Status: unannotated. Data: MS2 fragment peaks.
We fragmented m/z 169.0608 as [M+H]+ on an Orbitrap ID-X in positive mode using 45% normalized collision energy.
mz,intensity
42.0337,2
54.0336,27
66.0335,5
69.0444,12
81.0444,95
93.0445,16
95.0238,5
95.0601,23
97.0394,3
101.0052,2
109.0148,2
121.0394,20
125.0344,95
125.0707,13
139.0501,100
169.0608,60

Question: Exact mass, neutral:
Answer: 168.0535
Question: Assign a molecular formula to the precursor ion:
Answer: C7H9N2O3+
Question: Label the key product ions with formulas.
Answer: 139.0501 C6H7N2O2+, 125.0344 C5H5N2O2+, 121.0394 C6H5N2O+, 95.0601 C5H7N2+, 81.0444 C4H5N2+
Question: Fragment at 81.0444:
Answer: C4H5N2+
Question: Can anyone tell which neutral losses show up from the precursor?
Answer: CH2O (formaldehyde) to 139.0501
Question: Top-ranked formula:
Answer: C7H8N2O3
Question: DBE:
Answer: 5
Question: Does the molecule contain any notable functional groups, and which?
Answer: carboxylic acid; imidazole
Question: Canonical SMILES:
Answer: O=C(O)c1cnc2n1CCOC2
